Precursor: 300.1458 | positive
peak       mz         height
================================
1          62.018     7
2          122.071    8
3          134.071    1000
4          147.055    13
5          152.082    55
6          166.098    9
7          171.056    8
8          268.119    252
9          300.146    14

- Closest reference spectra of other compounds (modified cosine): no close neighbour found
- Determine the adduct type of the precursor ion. [M+H]+
- Candidate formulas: C15H17N5O2 (+1.0 ppm), C9H23Cl2N7 (-2.3 ppm), C10H18ClN9 (+3.9 ppm); 11 CHNOPSFCl formulas within 5 ppm
- Elemental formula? C15H17N5O2
- Exercise: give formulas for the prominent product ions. 268.119 C14H14N5O+; 152.082 C7H10N3O+; 134.071 C7H8N3+
- Which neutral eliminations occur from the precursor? CH4O (methanol) to 268.119
- SMILES: COCc1nc2n(n1)CC(Nc1nc3ccccc3o1)CC2
- MS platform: Orbitrap ID-X
- CE: 30% (normalized)
